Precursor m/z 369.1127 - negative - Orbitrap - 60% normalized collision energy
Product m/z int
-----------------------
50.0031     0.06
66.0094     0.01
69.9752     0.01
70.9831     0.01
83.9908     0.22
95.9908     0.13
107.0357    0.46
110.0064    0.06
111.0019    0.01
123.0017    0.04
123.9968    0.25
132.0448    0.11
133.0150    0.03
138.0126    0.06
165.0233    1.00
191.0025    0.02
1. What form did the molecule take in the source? [M-H]-
2. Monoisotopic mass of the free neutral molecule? 370.1212
3. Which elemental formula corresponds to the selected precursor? C17H17N6O2S-
4. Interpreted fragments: 165.0233 C6H5N4S-; 107.0357 C4H3N4-; 83.9908 C3H2NS-
5. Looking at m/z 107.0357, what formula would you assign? C4H3N4-
6. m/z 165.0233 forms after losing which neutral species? C11H12N2O2
7. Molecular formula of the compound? C17H18N6O2S
8. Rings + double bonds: 12
9. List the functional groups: amide, urea, benzene ring, pyrazole, thiazole
10. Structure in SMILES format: CN(C)C(=O)Cc1ccccc1NC(=O)Nc1cn[nH]c1-c1nccs1
